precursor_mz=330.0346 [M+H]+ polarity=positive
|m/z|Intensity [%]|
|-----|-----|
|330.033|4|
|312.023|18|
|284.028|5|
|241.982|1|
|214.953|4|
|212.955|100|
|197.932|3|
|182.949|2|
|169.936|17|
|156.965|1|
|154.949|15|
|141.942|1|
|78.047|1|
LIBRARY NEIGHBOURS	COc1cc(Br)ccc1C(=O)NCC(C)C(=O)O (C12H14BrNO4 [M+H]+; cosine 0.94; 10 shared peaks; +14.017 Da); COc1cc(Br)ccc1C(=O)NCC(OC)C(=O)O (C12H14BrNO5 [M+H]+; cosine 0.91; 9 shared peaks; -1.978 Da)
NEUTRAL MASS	329.0263
FORMULA	C13H16BrNO4
FRAGMENTS	312.023 C13H15BrNO3+; 284.028 C12H15BrNO2+; 212.955 C8H6BrO2+; 169.936 C6H3BrO+; 154.949 C6H4Br+
SMILES	COc1cc(Br)ccc1C(=O)NCC(C)(C)C(=O)O
INSTRUMENT	Bruker timsTOF Pro 2
COLLISION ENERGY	stepped 20/40/60 eV
